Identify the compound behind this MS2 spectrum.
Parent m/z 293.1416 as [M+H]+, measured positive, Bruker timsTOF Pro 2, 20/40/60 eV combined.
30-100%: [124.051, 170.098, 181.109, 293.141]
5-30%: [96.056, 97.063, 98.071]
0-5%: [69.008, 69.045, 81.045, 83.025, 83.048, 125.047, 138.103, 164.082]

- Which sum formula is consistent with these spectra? C14H17FN4O2
- Groups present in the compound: urea, benzene ring, pyrazole, aryl fluoride
- Molecular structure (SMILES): C(C)(CNC(=O)Nc1ccn(C)n1)Oc1ccccc1F
- Title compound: 1-[2-(2-fluorophenoxy)propyl]-3-(1-methyl-1H-pyrazol-3-yl)urea
